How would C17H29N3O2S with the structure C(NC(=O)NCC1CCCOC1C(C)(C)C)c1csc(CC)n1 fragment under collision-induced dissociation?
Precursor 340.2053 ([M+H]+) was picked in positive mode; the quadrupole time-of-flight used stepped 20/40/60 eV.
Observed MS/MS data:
# Ion m/z,height
70.995,15
126.038,100
128.034,5
143.064,60
145.061,3
169.044,15
172.170,9
340.207,20
